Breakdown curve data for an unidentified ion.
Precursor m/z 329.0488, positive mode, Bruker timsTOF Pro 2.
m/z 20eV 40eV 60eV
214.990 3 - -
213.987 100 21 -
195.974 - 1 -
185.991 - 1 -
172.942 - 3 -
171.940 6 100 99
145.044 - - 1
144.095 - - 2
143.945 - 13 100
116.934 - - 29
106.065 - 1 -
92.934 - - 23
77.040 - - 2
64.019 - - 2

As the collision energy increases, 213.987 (C8H9BrNO+) gives way to 143.945 (C4H3BrN+) as the dominant ion.
{"adduct": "[M+H]+", "fragments": "213.987 C8H9BrNO+, 171.940 C5H3BrNO+, 143.945 C4H3BrN+", "formula": "C13H17BrN2O3", "smiles": "CC(C)n1cc(Br)cc1C(=O)N(CC(=O)O)C1CC1"}
